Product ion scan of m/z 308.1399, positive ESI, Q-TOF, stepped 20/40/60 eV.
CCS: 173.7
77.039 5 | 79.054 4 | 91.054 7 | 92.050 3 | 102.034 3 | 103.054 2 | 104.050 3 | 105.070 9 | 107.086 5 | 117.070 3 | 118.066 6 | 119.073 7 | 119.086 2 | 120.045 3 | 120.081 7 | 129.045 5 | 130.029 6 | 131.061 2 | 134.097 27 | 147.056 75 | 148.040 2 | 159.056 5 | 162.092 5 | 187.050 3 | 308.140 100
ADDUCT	[M+H]+
CANDIDATE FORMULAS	C13H20F3N3S (-1.2 ppm), C18H17N3O2 (+1.8 ppm), C11H14FN9O (+6.8 ppm); 31 CHNOPSFCl formulas within 10 ppm
FORMULA	C18H17N3O2
PRECURSOR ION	C18H18N3O2+
SMILES	Cc1cccc(C)c1NC(=O)Cn1cnc2ccccc2c1=O
